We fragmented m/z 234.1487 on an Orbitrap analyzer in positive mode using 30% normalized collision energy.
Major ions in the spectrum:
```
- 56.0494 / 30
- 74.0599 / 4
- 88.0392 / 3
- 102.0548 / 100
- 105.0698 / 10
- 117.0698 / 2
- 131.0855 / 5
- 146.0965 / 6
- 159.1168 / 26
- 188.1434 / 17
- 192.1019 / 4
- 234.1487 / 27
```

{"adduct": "[M+H]+", "formula": "C14H19NO2", "smiles": "Cc1ccccc1C1CC(C)N(CC(=O)O)C1"}
